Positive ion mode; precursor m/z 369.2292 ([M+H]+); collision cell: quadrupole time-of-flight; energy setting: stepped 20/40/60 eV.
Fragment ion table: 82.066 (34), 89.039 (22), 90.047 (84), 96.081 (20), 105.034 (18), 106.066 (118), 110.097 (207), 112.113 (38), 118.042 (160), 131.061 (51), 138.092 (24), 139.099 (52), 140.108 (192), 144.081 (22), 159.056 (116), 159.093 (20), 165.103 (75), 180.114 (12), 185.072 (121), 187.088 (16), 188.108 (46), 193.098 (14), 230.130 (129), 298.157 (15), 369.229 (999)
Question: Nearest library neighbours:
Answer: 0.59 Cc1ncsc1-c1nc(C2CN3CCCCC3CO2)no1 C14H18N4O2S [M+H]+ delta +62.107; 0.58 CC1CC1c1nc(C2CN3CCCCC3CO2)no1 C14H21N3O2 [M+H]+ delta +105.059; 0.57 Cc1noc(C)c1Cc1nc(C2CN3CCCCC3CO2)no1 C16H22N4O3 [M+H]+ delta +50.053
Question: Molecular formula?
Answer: C21H28N4O2
Question: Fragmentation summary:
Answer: 230.130 C13H16N3O+; 185.072 C11H9N2O+; 159.056 C9H7N2O+; 140.108 C8H14NO+; 118.042 C6H4N3+; 110.097 C7H12N+; 106.066 C7H8N+; 90.047 C7H6+
Question: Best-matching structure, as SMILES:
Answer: c1cc(-c2nc(C3CN4CCCCC4CO3)no2)ccc1CN1CCCC1
Question: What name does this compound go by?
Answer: 3-{octahydropyrido[2,1-c][1,4]oxazin-3-yl}-5-{4-[(pyrrolidin-1-yl)methyl]phenyl}-1,2,4-oxadiazole
